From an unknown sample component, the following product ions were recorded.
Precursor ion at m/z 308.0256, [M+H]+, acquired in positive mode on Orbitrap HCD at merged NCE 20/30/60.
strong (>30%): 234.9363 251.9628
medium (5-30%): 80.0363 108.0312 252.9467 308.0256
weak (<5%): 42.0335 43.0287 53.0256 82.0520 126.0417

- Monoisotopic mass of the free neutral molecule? 307.0182
- Ion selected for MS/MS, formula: C9H15IN3O+
- Annotate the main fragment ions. 251.9628 C5H7IN3O+, 234.9363 C5H4IN2O+, 80.0363 C4H4N2+
- State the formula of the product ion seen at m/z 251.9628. C5H7IN3O+
- Product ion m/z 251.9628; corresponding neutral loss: C4H8
- Formula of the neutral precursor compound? C9H14IN3O
- Rings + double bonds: 4
- Anyone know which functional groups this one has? amide; pyrazole
- Structure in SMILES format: CCC(C)NC(=O)c1nn(C)cc1I
